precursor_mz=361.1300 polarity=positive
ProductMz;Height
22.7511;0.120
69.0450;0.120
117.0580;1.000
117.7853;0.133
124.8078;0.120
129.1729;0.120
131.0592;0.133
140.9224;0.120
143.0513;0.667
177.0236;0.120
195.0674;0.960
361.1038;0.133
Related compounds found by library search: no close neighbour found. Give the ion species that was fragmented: [M+H]+. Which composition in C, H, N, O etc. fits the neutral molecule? C20H16N4O3. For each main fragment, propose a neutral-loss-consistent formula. 195.0674 C11H7N4+, 131.0592 C8H7N2+, 117.0580 C8H7N+. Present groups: ester; amide; methoxy; benzene ring; indole; pyrazole. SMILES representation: COC(=O)c1cc(C(=O)Nc2ccc3[nH]ccc3c2)n(-c2ccccc2)n1. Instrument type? Bruker timsTOF Pro 2. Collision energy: 60 eV. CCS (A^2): 269.7.
